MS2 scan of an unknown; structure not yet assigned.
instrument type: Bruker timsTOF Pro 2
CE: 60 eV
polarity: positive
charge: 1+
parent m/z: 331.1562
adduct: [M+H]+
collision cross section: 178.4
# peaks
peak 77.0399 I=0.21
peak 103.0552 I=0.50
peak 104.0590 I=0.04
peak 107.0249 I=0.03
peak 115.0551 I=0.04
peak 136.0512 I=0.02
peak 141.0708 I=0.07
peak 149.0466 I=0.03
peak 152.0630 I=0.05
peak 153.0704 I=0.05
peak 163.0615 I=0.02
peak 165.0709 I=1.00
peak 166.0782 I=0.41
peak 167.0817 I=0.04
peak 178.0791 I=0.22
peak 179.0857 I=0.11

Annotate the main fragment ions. 179.0857 C14H11+; 178.0791 C14H10+; 165.0709 C13H9+; 149.0466 C6H5N4O+; 103.0552 C8H7+; 77.0399 C6H5+. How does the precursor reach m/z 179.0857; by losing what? C6H8N4O. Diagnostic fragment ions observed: 77.0399 = phenyl. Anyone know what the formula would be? C20H18N4O. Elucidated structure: Cc1noc2ncnc(NCC(c3ccccc3)c3ccccc3)c12.
